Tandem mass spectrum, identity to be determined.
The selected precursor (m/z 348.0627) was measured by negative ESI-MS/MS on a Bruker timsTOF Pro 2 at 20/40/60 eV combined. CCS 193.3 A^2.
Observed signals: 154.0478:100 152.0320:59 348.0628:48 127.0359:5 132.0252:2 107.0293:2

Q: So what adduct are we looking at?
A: [M-H]-
Q: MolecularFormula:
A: C16H13F2N3O2S
Q: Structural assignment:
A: O=C(Nc1nc(C2CC2)cs1)C(=O)N1CCc2c(F)cc(F)cc21
